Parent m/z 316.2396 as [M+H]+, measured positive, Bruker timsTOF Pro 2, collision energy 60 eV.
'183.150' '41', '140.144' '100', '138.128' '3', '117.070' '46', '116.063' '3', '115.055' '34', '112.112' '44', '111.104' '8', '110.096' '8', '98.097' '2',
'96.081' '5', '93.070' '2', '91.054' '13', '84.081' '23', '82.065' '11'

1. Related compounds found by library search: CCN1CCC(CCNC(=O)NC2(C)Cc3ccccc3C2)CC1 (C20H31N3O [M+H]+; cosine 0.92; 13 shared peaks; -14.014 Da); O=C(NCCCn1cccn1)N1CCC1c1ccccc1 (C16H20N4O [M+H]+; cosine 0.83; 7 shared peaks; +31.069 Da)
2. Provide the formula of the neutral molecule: C19H29N3O
3. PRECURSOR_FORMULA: C19H30N3O+
4. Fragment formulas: 140.144 C9H18N+, 117.070 C9H9+, 112.112 C7H14N+
5. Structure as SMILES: c12ccccc1CC(NC(=O)NCCC1CCN(CC)CC1)C2
